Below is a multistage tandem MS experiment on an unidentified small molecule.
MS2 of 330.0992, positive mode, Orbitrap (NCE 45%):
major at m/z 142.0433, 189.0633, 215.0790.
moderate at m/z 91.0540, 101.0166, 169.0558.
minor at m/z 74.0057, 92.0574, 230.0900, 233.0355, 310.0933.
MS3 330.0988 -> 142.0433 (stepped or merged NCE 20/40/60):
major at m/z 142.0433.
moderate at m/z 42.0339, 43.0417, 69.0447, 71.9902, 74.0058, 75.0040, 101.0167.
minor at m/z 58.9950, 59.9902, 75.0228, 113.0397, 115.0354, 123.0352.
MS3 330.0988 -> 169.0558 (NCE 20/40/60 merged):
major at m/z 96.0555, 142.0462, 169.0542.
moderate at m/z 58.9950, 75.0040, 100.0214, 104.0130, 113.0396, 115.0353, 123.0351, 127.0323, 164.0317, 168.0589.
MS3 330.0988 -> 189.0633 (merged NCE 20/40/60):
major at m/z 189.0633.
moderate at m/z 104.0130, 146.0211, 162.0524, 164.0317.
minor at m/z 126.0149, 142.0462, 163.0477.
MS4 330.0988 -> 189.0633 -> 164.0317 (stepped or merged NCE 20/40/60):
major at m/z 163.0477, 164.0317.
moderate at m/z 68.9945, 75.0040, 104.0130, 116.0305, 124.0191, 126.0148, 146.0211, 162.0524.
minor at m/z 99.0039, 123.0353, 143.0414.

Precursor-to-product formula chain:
C13H15F3N5S+ -(C8H7F3N2)-> C5H8N3S+
C13H15F3N5S+ -(C5H7N3S)-> C8H8F3N2+
Question: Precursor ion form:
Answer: [M+H]+
Question: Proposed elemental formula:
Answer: C13H14F3N5S
Question: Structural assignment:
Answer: Cc1nsc(N2CCN(c3ccc(C(F)(F)F)cn3)CC2)n1
